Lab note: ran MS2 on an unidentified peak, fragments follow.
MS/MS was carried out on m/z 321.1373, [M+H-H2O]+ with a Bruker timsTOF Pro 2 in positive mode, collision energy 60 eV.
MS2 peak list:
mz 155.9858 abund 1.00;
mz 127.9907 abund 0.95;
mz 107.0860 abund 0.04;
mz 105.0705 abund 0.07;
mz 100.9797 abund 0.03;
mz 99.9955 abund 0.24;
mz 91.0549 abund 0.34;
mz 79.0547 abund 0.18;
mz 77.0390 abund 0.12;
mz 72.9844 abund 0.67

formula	C17H23ClN2O3
smiles	CC(C)Oc1ncc(C(=O)NCC2(C3(O)CCC3)CC2)cc1Cl
name	5-chloro-N-{[1-(1-hydroxycyclobutyl)cyclopropyl]methyl}-6-(propan-2-yloxy)pyridine-3-carboxamide
